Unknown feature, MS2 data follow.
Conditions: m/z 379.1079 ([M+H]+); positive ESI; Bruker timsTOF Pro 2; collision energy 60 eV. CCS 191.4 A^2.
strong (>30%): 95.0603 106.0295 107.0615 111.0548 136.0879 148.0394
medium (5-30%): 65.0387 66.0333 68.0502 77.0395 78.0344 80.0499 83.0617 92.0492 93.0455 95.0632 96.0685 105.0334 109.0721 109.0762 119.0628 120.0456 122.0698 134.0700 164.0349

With [M+H]+ as the ion type, we get M = 379.1079 - 1.0073 = 378.1006.
Candidates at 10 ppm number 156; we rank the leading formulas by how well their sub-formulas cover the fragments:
C15H16FN6O3P +0.2 ppm, 100%
C13H19FN4O6S -0.8 ppm, 100%
C16H18N4O5S +2.2 ppm, 100%
Fragment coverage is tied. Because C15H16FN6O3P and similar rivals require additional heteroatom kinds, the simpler C16H18N4O5S is chosen (+2.2 ppm; RDBE 10).
Which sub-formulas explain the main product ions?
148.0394 C8H6NO2+, loss of C8H13N3O3S
136.0879 C7H10N3+, loss of C9H9NO5S
111.0548 C5H7N2O+, loss of C11H12N2O4S
107.0615 C6H7N2+, loss of C10H12N2O5S
106.0295 C6H4NO+, loss of C10H15N3O4S
95.0603 C5H7N2+, loss of C11H12N2O5S
92.0492 C6H6N+, loss of C10H13N3O5S
83.0617 C4H7N2+, loss of C12H12N2O5S
78.0344 C5H4N+, loss of C11H15N3O5S
In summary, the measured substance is Cn1cc(C2CN(S(=O)(=O)c3ccc4c(c3)NC(=O)CO4)CCO2)cn1, of composition C16H18N4O5S.
Remember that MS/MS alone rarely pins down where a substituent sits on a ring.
